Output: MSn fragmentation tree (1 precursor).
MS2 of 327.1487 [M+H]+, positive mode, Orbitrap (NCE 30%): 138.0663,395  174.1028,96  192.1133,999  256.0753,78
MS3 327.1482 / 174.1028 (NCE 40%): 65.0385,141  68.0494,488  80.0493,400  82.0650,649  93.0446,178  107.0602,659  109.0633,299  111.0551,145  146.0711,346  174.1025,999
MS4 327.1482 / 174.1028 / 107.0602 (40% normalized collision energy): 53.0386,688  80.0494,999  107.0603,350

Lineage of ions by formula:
C14H23N4O3S+, minus C4H11NO3S gives C10H12N3+
FORMULA	C14H22N4O3S
SMILES	O=S(=O)(C1CCN(c2nccc(CO)n2)CC1)N1CCCC1
